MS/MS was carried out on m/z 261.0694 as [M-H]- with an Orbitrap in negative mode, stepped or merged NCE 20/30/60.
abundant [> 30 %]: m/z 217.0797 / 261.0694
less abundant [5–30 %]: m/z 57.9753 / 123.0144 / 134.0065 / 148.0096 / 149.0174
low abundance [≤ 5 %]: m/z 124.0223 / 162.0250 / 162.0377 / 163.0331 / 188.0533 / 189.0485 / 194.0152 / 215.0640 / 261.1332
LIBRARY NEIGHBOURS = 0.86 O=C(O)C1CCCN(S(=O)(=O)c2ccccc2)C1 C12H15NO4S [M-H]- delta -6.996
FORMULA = C13H14N2O2S
NEUTRAL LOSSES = CO2 (carbon dioxide) to 217.0797
SMILES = O=C(O)C1CCN(c2nc3ccccc3s2)CC1
NAME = 1-(1,3-benzothiazol-2-yl)piperidine-4-carboxylic acid
